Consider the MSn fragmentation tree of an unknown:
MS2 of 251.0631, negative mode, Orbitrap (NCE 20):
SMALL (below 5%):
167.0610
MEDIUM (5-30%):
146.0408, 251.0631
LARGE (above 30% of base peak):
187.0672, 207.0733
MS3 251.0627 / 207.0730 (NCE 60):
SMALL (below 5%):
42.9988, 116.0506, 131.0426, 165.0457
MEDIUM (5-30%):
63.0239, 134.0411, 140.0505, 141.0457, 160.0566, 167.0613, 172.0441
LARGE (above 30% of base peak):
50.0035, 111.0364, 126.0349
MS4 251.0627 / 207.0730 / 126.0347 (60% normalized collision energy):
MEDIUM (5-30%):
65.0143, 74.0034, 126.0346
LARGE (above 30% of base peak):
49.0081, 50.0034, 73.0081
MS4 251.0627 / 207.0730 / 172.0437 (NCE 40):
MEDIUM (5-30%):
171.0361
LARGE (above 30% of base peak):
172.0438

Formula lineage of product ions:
C12H9F2N2O2-, minus CO2 gives C11H9F2N2-, minus CH4F gives C10H5FN2-
adduct: [M-H]-
formula: C12H10F2N2O2
smiles: c1(C(=O)O)c(C)nn(-c2ccccc2)c1C(F)F
name: 5-(difluoromethyl)-3-methyl-1-phenyl-1H-pyrazole-4-carboxylic acid
